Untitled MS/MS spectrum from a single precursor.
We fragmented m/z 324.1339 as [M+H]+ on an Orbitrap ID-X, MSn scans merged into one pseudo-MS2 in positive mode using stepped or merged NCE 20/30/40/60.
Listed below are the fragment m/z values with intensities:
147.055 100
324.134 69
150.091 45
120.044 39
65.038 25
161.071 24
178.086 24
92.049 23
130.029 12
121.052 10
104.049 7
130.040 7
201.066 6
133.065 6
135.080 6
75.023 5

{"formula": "C18H17N3O3", "smiles": "COc1ccccc1NC(=O)C(C)n1cnc2ccccc2c1=O"}
